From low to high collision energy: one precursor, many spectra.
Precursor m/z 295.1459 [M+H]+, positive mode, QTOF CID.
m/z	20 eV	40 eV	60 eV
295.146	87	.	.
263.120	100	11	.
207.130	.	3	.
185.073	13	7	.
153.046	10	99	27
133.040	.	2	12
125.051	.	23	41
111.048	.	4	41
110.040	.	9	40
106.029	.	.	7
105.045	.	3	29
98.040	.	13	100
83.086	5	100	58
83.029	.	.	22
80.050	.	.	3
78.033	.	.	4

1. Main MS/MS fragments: 263.120 C14H16FN2O2+, 185.073 C8H10FN2O2+, 153.046 C7H6FN2O+, 133.040 C7H5N2O+, 125.051 C6H6FN2+, 111.048 C6H6FN+, 110.040 C6H5FN+, 105.045 C6H5N2+
2. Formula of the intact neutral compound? C15H19FN2O3
3. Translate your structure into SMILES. COC(=O)Nc1cc(NC(=O)C2CCCCC2)ccc1F
4. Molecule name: methyl N-(5-cyclohexaneamido-2-fluorophenyl)carbamate
